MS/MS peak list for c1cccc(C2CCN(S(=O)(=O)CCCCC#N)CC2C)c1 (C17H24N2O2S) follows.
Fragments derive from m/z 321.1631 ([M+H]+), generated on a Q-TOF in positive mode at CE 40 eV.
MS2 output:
strong (>30%): 68.0505 82.0660 91.0548 117.0705 132.0814 133.0889 174.1283
medium (5-30%): 97.0893 111.0923 115.0550 116.0623 176.1441
Ion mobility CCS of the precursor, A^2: 173.1
